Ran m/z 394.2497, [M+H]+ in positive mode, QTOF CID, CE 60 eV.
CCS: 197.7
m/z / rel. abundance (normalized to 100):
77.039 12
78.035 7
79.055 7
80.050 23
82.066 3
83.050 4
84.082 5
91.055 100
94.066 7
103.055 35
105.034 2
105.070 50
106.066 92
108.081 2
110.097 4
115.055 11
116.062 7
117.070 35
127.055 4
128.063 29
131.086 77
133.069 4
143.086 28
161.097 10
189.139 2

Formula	C24H31N3O2
Groups	amide, tertiary amine, benzene ring, pyridine, piperidine
Smiles	CC(c1ccncc1)N1CCC(NC(=O)C2(c3ccccc3)CCOCC2)CC1
